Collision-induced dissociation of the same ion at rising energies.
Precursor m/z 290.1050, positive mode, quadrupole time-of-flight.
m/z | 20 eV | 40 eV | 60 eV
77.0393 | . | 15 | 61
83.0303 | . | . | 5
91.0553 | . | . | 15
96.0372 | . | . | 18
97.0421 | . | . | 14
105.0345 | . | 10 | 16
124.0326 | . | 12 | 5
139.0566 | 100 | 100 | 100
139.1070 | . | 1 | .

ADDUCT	[M+H]+
FRAGMENTS	139.0566 C8H8FO+, 96.0372 C6H5F+
FORMULA	C13H12FN5O2
SMILES	COc1ccc(Cn2nnc3c(cnn3C)c2=O)cc1F
